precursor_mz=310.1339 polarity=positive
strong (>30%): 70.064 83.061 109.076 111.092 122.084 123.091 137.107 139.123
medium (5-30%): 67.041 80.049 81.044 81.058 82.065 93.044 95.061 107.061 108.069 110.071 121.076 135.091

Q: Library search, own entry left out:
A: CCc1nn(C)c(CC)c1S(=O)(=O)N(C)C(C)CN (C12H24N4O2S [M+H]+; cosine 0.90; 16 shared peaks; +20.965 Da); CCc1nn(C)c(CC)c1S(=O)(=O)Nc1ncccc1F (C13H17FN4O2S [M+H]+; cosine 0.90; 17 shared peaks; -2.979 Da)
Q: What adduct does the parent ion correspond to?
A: [M+H]+
Q: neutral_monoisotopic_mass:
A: 309.1259
Q: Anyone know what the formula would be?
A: C13H19N5O2S
Q: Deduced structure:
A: O=S(=O)(Nc1nccc(C)n1)c1c(CC)nn(C)c1CC
Q: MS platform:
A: Bruker timsTOF Pro 2
Q: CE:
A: 60 eV
Q: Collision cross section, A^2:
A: 170.6
